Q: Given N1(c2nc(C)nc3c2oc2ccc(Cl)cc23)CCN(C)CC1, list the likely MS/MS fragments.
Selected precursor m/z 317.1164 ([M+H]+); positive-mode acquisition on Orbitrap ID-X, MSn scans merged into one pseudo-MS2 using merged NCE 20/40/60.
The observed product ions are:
#MZ|Relative intensity (%)|ion
84.0807|10.0|C5H10N+
147.9948|13.6|
190.0055|8.5|
217.0166|64.5|C11H6ClN2O+
219.0323|34.4|C11H8ClN2O+
233.0480|19.6|
260.0588|84.5|C13H11ClN3O+
317.1163|100.0|C16H18ClN4O+
